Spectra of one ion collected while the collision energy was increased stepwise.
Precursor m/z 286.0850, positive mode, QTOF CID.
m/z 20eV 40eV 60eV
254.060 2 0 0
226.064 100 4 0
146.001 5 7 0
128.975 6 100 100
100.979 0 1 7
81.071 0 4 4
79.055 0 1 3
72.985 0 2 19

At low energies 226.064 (C11H13ClNO2+) dominates the spectrum; 128.975 (C5H2ClO2+) does so at high energies.
Adduct	[M+H]+
Formula	C13H16ClNO4
Smiles	COC(=O)C1(NC(=O)c2ccc(Cl)o2)CCCCC1
